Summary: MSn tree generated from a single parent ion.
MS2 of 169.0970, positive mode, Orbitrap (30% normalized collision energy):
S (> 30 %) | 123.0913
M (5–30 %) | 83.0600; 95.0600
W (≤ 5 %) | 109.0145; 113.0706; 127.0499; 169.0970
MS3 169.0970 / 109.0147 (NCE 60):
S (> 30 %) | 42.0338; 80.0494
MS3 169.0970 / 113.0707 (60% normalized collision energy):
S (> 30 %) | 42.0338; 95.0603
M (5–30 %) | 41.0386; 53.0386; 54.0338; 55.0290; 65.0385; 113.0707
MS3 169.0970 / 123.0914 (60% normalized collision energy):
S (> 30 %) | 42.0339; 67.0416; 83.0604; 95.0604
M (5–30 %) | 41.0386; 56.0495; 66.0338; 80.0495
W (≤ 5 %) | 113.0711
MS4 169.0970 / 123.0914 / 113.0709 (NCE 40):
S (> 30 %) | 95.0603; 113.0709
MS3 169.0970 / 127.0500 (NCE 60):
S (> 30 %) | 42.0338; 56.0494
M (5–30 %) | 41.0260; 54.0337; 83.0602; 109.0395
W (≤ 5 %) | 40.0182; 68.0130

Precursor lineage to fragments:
C8H13N2O2+, minus C3H4O gives C5H9N2O+
C8H13N2O2+, minus CH2O2 gives C7H11N2+
C8H13N2O2+, minus C3H6 gives C5H7N2O2+
adduct	[M+H]+
formula	C8H12N2O2
smiles	CCC(C(=O)O)n1ccc(C)n1
name	2-(3-methyl-1H-pyrazol-1-yl)butanoic acid
